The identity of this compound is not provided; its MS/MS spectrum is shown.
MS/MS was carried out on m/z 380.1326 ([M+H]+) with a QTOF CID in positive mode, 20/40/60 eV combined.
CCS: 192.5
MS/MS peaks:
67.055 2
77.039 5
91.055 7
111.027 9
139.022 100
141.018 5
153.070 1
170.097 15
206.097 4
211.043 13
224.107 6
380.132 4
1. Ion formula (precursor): C22H22NO3S+
2. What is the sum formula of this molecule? C22H21NO3S
3. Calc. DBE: 13
4. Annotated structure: Cc1ccc(S(=O)(=O)CCC(=O)Nc2ccccc2-c2ccccc2)cc1
5. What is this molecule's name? N-{[1,1'-biphenyl]-2-yl}-3-(4-methylbenzenesulfonyl)propanamide
